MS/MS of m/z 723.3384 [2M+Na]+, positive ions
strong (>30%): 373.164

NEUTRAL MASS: 350.1743
FORMULA: C20H22N4O2
FRAGMENTS: 373.164 C20H22N4NaO2+
RDBE: 12
INSTRUMENT: Bruker timsTOF Pro 2
COLLISION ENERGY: stepped 20/40/60 eV
CCS: 276.3
